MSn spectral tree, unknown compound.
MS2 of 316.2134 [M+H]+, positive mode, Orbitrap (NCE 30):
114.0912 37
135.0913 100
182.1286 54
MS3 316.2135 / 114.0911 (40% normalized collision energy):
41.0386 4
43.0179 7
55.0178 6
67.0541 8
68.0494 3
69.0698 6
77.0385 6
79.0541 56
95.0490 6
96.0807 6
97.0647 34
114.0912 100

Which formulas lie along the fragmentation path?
C17H26N5O+, minus C11H14N4 gives C6H12NO+
Composition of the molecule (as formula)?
C17H25N5O
Report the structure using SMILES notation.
OC1CC(Cn2cccn2)CC1NCc1cc(C2CCC2)[nH]n1
